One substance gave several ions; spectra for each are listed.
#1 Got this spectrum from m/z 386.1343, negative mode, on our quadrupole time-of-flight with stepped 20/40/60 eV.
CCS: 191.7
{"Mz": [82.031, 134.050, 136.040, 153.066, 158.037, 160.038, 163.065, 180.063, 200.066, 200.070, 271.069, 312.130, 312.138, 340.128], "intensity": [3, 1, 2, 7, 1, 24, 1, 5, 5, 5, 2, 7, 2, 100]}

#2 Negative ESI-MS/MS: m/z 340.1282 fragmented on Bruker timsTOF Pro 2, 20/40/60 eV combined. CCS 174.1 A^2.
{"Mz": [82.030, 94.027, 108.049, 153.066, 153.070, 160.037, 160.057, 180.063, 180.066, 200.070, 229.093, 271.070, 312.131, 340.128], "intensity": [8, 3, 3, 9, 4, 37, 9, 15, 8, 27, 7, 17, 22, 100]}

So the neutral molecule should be 341.1361 from 386.1343 as [M+HCOO]-; 341.1355 from 340.1282 as [M-H]-.
Deduce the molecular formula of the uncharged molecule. C16H18F3N3O2
Peak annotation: from the [M+HCOO]- precursor, 340.128 C16H17F3N3O2-; 312.130 C15H17F3N3O-; 200.070 C10H9F3N-; 160.038 C7H5F3N-; 153.066 C7H9N2O2-
SMILES: O=C1CCC(C(=O)N2CCN(c3ccc(C(F)(F)F)cc3)CC2)N1
Can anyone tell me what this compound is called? 5-{4-[4-(trifluoromethyl)phenyl]piperazine-1-carbonyl}pyrrolidin-2-one
